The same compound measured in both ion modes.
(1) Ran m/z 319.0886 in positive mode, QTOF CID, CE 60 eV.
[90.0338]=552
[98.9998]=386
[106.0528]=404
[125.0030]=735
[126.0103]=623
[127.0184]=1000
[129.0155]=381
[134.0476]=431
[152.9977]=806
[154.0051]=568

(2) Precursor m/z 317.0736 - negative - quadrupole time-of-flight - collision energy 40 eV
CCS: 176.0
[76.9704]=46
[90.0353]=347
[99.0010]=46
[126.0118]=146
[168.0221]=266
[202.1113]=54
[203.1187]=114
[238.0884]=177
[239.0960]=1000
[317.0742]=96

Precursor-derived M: 318.0813 from 319.0886 as [M+H]+; 318.0809 from 317.0736 as [M-H]-.
Formula	C13H19ClN2O3S
Fragments	from the [M+H]+ precursor, 154.0051 C7H5ClNO+, 134.0476 C7H6N2O+, 126.0103 C6H5ClN+, 90.0338 C6H4N+
Name	4-chloro-3-methanesulfonamido-N-(3-methylbutan-2-yl)benzamide
Smiles	CC(C)C(C)NC(=O)c1ccc(Cl)c(NS(C)(=O)=O)c1
